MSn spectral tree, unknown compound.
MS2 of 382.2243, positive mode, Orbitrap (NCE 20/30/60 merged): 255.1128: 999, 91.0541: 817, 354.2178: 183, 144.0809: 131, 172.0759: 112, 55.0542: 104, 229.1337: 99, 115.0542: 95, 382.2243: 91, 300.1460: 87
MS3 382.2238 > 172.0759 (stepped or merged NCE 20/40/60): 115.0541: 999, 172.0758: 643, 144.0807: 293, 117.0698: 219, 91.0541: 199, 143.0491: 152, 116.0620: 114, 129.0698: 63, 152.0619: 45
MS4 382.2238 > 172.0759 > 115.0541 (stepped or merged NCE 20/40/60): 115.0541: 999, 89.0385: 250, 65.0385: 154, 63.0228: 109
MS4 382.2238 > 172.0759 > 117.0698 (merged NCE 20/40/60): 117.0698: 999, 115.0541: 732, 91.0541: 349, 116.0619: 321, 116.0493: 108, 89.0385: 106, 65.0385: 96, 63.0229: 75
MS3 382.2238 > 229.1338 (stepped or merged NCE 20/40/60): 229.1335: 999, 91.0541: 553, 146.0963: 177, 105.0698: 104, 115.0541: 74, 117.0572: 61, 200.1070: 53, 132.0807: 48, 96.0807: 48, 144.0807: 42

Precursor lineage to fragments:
C21H28N5O2+ -(C10H18N4O)-> C11H10NO+ -(C2H3NO)-> C9H7+
C21H28N5O2+ -(C10H18N4O)-> C11H10NO+ -(C2HNO)-> C9H9+
Adduct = [M+H]+
Formula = C21H27N5O2
Name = 1-[(1-benzyl-5-oxopyrrolidin-3-yl)methyl]-N-cyclohexyl-1H-1,2,3-triazole-4-carboxamide
Smiles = C1CCCC(NC(=O)c2cn(CC3CC(=O)N(Cc4ccccc4)C3)nn2)C1
